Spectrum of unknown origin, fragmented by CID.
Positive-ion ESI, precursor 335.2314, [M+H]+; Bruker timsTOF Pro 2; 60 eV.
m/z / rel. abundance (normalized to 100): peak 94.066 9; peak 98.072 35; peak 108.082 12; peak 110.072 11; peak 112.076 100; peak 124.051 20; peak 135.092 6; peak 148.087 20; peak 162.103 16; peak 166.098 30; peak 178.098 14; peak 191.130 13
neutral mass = 334.2230
precursor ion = C15H27N8O+
fragments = 191.130 C10H15N4+; 178.098 C9H12N3O+; 166.098 C8H12N3O+; 162.103 C9H12N3+; 148.087 C8H10N3+; 124.051 C5H6N3O+; 112.076 C6H10NO+; 98.072 C4H8N3+
formula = C15H26N8O
rdbe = 7
groups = alcohol, tertiary amine, piperidine
smiles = Cn1cnnc1CC1(O)CCCN(Cc2nnnn2C(C)(C)C)C1
